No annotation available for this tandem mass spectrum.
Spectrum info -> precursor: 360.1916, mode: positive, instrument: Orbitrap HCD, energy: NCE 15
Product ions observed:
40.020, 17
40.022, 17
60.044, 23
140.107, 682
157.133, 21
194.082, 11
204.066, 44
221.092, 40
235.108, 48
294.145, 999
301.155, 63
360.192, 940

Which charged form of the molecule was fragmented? [M+H]+. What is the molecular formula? C19H25N3O4. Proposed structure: CC(=O)NC1CCC(NC(=O)CN2C(=O)C3C4C=CC(C4)C3C2=O)CC1.
